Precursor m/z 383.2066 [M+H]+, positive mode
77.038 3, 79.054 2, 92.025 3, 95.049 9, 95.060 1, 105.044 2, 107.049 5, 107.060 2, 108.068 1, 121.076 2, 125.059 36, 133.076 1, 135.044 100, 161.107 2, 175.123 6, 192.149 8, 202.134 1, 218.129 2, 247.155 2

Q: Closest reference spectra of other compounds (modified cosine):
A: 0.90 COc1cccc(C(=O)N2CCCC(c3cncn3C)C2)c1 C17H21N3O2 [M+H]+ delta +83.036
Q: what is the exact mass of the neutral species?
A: 382.2005
Q: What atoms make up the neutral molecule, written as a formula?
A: C21H26N4O3
Q: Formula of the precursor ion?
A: C21H27N4O3+
Q: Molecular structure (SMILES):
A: COc1cccc(C(=O)NCC(=O)NCC2CCN(c3ccncc3)CC2)c1
Q: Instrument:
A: Orbitrap ID-X
Q: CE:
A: NCE 60%
